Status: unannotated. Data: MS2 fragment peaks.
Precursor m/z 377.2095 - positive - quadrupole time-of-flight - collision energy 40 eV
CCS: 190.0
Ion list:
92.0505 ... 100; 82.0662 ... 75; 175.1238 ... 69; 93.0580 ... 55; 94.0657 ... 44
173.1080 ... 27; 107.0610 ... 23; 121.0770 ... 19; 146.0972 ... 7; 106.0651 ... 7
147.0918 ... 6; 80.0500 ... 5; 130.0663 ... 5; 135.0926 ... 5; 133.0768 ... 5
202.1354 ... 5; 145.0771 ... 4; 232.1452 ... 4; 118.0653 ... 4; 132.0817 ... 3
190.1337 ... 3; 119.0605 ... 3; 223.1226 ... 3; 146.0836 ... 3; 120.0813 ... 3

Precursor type [M+H]+; M(neutral) = 377.2095 - 1.0073 = 376.2022 Da.
formula_candidates=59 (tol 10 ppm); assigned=C21H24N6O; error=+2.8 ppm; rdbe=13
Taking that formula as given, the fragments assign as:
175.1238 C11H15N2+, loss of C10H10N4O
173.1080 C11H13N2+, loss of C10H12N4O
146.0972 C10H12N+, loss of C11H13N5O
121.0770 C7H9N2+, loss of C14H16N4O
107.0610 C6H7N2+, loss of C15H18N4O
94.0657 C6H8N+, loss of C15H17N5O
93.0580 C6H7N+, loss of C15H18N5O
92.0505 C6H6N+, loss of C15H19N5O
82.0662 C5H8N+, loss of C16H17N5O
Rough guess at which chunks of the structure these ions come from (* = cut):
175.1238 *C1CCN(Cc2cccnc2)CC1
173.1080 *C1CCN(Cc2cccnc2)CC1
107.0610 *N(*)Cc1cccnc1
94.0657 *Cc1cccnc1
The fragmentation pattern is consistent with O=C(Cn1cc(-c2ccccc2)nn1)NC1CCN(Cc2cccnc2)CC1, formula C21H24N6O.
